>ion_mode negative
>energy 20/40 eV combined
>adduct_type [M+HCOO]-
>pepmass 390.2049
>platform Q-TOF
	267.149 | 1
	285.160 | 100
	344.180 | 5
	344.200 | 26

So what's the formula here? C19H27N3O3. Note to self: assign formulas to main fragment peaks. 344.200 C19H26N3O3-; 285.160 C17H21N2O2-. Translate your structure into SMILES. NC(=O)CC1(O)CCCN(C(=O)c2cccc(CN3CCCC3)c2)C1.
